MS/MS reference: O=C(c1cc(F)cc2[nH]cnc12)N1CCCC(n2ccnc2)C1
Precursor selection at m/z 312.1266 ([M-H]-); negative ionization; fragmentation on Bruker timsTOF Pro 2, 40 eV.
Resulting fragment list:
244.0883	100
135.0366	47
67.0300	25
226.0756	12
227.0651	8
312.1246	6
216.0566	6
148.0456	5
148.0551	5
67.0402	4
134.0306	4
Collision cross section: 170.1
